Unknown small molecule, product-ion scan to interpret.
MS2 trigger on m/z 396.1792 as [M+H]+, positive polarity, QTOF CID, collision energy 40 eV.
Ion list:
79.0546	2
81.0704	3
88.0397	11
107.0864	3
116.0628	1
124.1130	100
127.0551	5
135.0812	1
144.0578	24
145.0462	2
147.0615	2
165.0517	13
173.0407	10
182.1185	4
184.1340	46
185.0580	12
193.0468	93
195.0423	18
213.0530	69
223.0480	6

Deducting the [M+H]+ adduct from the precursor gives 396.1792 - 1.0073 = 395.1719 Da.
92 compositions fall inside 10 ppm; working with C21H24F3NO3 (+2.8 ppm; RDBE 9).
Product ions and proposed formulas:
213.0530 C11H8F3O+, loss of C10H17NO2
195.0423 C11H6F3+, loss of C10H19NO3
185.0580 C10H8F3+, loss of C11H17NO3
184.1340 C10H18NO2+, loss of C11H7F3O
124.1130 C8H14N+, loss of C13H11F3O3
Substructures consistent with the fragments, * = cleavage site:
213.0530 *C(=O)C1CC1c1ccccc1C(F)(F)F
185.0580 *C1CC1c1ccccc1C(F)(F)F
184.1340 *N1C(C(=O)OC)CC2CCCCC21
124.1130 *C1CC2CCCCC2N1*
This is methyl 1-{2-[2-(trifluoromethyl)phenyl]cyclopropanecarbonyl}-octahydro-1H-indole-2-carboxylate (C21H24F3NO3): COC(=O)C1CC2CCCCC2N1C(=O)C1CC1c1ccccc1C(F)(F)F
